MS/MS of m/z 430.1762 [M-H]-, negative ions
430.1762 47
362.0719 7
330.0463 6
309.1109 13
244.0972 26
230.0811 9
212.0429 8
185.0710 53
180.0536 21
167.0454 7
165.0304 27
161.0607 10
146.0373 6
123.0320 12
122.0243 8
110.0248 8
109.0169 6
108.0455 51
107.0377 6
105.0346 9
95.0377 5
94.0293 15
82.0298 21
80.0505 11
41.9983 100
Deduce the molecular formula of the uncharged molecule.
C25H25N3O4
Can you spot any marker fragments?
41.9983 = cyanate
Predicted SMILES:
COc1cccc(COc2cn(C)c(C(=O)NCCc3c[nH]c4ccccc34)cc2=O)c1
Instrument:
Orbitrap ID-X, MSn scans merged into one pseudo-MS2
Energy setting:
NCE 20/30/40/60 merged
